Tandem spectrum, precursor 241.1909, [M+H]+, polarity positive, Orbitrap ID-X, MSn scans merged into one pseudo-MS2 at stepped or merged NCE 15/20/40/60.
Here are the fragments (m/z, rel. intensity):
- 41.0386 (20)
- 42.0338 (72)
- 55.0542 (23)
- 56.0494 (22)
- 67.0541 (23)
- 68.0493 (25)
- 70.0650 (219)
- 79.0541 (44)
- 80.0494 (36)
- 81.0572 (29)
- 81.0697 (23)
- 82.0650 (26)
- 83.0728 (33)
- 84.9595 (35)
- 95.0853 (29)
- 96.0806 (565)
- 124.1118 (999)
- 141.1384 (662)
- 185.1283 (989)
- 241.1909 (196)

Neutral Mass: 240.1838
Precursor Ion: C13H25N2O2+
Fragments: 185.1283 C9H17N2O2+, 141.1384 C8H17N2+, 124.1118 C8H14N+, 96.0806 C6H10N+, 80.0494 C5H6N+, 79.0541 C6H7+, 70.0650 C4H8N+, 42.0338 C2H4N+
Neutral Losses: C4H8 (butene) to 185.1283, C5H8O2 (a Boc group, as isobutene + CO2) to 141.1384
Diagnostic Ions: 70.0650 = pyrrolinium (proline/pyrrolidine immonium)
Formula: C13H24N2O2
Rdbe: 3
Groups: secondary amine; carbamate; piperidine; pyrrolidine
Smiles: CC(C)(C)OC(=O)N1CCCC12CCCNC2
